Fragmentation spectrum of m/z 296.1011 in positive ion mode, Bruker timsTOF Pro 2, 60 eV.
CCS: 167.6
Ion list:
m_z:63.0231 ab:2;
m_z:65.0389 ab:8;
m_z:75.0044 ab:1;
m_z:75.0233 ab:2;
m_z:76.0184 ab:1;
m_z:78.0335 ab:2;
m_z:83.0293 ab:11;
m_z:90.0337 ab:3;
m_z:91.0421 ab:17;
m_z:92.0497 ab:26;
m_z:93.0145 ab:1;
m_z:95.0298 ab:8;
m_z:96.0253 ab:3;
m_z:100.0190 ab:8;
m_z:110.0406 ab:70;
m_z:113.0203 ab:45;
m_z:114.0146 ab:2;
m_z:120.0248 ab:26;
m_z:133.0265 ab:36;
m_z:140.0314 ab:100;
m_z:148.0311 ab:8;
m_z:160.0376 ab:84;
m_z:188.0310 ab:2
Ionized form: [M+H]+. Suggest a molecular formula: C14H12F3N3O. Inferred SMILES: Cc1nc(C(F)(F)F)ccc1C(=O)NCc1ccccn1.
